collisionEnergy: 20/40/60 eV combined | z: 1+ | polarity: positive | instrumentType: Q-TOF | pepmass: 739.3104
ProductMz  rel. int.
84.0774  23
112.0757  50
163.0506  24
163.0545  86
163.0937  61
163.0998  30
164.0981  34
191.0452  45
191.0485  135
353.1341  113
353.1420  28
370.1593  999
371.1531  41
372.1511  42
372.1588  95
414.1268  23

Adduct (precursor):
[2M+H]+
Based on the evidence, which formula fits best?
C17H24FN3O3S
What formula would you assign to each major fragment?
370.1593 C17H25FN3O3S+, 191.0485 C6H11N2O3S+, 112.0757 C6H10NO+
Groups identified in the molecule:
amide, sulfonamide, benzene ring, piperidine, aryl fluoride
Identify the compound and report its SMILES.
NS(=O)(=O)N1CCC(C(=O)NC2CCC(c3ccc(F)cc3)C2)CC1
